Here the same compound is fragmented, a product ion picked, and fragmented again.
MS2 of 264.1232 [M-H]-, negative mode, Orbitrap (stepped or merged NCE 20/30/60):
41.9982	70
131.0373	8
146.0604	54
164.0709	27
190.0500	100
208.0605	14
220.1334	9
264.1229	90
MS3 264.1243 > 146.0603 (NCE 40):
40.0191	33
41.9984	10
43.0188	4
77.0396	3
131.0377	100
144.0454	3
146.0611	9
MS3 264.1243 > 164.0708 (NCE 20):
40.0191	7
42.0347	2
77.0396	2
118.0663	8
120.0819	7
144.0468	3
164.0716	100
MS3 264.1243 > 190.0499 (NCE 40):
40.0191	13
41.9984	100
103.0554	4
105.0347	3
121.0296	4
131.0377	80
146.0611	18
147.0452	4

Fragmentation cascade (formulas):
C14H18NO4- -(C5H10O3)-> C9H8NO-
C14H18NO4- -(C5H8O2)-> C9H10NO2-
C14H18NO4- -(C4H10O)-> C10H8NO3-
Q: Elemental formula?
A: C14H19NO4
Q: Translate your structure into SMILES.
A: CC(NC(=O)OC(C)(C)C)c1cccc(C(=O)O)c1
Q: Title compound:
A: (S)-3-(1-TERT-BUTOXYCARBONYLAMINO-ETHYL)-BENZOIC ACID
